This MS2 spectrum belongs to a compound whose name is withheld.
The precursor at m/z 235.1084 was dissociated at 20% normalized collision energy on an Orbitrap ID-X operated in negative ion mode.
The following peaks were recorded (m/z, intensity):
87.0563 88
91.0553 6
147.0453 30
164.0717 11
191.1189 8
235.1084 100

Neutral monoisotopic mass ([M-H]-): 235.1084 + 1.0073 = 236.1157 Da
Q: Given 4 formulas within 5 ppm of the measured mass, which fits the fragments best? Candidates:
C10H18F2N2S -0.8 ppm, 4%
C12H16N2O3 -1.8 ppm, 100%
C7H17ClN6O +1.9 ppm, 90%
C6H17N6O2P +2.6 ppm, 94%
The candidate C12H16N2O3 wins on explained fragment intensity; error -1.8 ppm, RDBE 6.
Fragment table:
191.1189 C11H15N2O-, loss of carbon dioxide (CO2)
164.0717 C9H10NO2-, loss of C3H5NO
147.0453 C9H7O2-, loss of C3H8N2O
91.0553 C7H7-, loss of C5H8N2O3
87.0563 C3H7N2O-, loss of C9H8O2
Top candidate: Ala-phe, C12H16N2O3, SMILES CC(N)C(=O)NC(Cc1ccccc1)C(=O)O
